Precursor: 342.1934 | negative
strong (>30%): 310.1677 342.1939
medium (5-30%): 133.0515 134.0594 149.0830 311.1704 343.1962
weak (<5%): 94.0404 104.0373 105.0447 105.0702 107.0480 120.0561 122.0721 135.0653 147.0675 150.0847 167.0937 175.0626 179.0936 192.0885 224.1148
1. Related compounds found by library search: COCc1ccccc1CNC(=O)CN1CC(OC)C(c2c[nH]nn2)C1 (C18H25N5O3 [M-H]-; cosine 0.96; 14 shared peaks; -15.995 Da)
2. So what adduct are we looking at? [M-H]-
3. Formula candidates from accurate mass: C18H25N5O2 (-0.4 ppm), C16H24F3N5 (+6.7 ppm), C18H30FNO2S (+7.4 ppm); 27 CHNOPSFCl formulas within 10 ppm
4. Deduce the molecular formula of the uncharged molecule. C18H25N5O2
5. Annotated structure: c1ccc(C)c(CCNC(=O)CN2CC(OC)C(c3c[nH]nn3)C2)c1
6. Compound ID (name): 2-[(3S,4S)-3-methoxy-4-(1H-1,2,3-triazol-4-yl)pyrrolidin-1-yl]-N-[2-(2-methylphenyl)ethyl]acetamide
7. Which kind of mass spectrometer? Bruker timsTOF Pro 2
8. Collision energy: 20/40/60 eV combined
9. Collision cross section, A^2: 184.8
